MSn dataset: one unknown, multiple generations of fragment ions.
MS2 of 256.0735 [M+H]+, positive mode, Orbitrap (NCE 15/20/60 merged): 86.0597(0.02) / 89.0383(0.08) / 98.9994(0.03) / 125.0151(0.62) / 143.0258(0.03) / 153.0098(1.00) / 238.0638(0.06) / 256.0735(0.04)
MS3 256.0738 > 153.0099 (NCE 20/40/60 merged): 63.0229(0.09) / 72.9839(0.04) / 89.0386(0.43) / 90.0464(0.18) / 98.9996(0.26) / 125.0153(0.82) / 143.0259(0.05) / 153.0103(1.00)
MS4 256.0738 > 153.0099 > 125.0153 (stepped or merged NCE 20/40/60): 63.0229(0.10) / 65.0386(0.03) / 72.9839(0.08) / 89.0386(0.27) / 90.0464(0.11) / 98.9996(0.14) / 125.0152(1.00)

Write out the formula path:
C12H15ClNO3+ -(C4H9NO2)-> C8H6ClO+ -(CO)-> C7H6Cl+
FORMULA: C12H14ClNO3
SMILES: Cc1cc(Cl)ccc1C(=O)NC(C)CC(=O)O
